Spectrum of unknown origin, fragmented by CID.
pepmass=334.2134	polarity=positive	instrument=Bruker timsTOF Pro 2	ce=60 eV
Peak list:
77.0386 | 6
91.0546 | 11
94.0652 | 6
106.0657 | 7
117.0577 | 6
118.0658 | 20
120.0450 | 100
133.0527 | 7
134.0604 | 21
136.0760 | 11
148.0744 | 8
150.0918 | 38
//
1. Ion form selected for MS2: [M+H]+
2. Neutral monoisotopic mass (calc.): 333.2052
3. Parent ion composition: C18H28N3O3+
4. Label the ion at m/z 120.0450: C7H6NO+
5. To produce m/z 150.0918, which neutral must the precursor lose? C9H16N2O2
6. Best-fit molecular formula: C18H27N3O3
7. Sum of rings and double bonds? 7
8. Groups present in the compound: methoxy, aniline nitrogen, urea, benzene ring, piperazine
9. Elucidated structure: COc1ccccc1N1CCN(C(=O)NC(C)C2CCCO2)CC1
